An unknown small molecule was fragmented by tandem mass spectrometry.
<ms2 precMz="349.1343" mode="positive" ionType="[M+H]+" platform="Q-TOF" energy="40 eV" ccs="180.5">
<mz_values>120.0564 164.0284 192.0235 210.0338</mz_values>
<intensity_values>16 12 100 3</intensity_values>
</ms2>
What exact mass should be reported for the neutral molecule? 348.1256
What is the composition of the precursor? C16H21N4O3S+
Annotate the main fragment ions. 192.0235 C8H6N3OS+, 164.0284 C7H6N3S+
Give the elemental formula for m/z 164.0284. C7H6N3S+
Single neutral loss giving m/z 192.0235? C8H15NO2
Deduce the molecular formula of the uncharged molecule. C16H20N4O3S
rdbe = 9
Moieties: ester, amide, piperidine, pyrazole, thiazole
SMILES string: CCOC(=O)C1CCCN(C(=O)c2csc(-c3cnn(C)c3)n2)C1
Name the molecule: ethyl 1-[2-(1-methyl-1H-pyrazol-4-yl)-1,3-thiazole-4-carbonyl]piperidine-3-carboxylate
